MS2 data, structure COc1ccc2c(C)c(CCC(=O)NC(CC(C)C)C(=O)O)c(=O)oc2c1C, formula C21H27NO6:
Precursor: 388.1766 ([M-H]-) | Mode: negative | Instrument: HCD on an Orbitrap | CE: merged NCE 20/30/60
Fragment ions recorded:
m/z	intensité	attribution
67.018	0.07
110.024	0.09	C5H4NO2-
122.037	0.02	C7H6O2-
130.086	1.00	C6H12NO2-
137.060	0.04	C8H9O2-
180.102	0.21
224.092	0.05
231.102	0.05	C14H15O3-
250.107	0.03
257.081	0.05	C15H13O4-
388.175	0.24	C21H26NO6-
